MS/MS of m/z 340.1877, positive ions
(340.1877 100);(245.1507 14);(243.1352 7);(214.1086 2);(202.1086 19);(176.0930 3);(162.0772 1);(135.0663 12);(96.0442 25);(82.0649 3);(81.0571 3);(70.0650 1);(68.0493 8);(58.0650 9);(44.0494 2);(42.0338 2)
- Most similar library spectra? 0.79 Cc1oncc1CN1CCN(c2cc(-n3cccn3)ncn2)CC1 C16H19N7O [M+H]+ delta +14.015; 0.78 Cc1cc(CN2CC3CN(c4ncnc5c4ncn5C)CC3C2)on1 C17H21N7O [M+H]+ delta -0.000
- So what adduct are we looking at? [M+H]+
- Elemental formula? C17H21N7O
- Inferred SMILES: C12CN(Cc3cc(C)no3)CC1CN(c1ccc3nnc(C)n3n1)C2
- Instrument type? Orbitrap ID-X
- Energy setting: merged NCE 20/45/60
